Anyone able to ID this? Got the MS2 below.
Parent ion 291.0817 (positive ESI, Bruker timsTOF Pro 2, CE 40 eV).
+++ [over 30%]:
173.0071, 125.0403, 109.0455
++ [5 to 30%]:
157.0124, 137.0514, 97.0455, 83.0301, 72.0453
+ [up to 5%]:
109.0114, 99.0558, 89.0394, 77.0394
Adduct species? [M+H]+
Top-ranked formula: C11H15FN2O4S
Structure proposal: Cc1ccc(S(=O)(=O)NCC(=O)NCCO)c(F)c1
Proper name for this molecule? 2-(2-fluoro-4-methylbenzenesulfonamido)-N-(2-hydroxyethyl)acetamide
